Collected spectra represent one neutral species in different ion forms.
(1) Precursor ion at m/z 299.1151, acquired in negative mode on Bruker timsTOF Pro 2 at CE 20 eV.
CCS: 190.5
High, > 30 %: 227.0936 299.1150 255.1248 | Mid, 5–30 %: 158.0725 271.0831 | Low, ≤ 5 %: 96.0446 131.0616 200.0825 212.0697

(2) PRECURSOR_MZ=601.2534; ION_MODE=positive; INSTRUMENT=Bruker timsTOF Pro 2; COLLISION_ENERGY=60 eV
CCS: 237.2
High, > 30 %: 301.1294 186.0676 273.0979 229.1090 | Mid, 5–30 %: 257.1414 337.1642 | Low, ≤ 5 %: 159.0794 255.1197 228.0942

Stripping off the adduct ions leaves 300.1224 from 299.1151 as [M-H]-, 300.1231 from 601.2534 as [2M+H]+.
formula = C15H16N4O3
fragments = from the [M-H]- precursor, 271.0831 C13H11N4O3-, 255.1248 C14H15N4O-, 227.0936 C12H11N4O-, 158.0725 C9H8N3-, 96.0446 C5H6NO-
name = 1-[3-methyl-4-(1H-1,2,4-triazol-1-yl)benzamido]cyclobutane-1-carboxylic acid
smiles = c1ncn(-c2ccc(C(=O)NC3(C(=O)O)CCC3)cc2C)n1
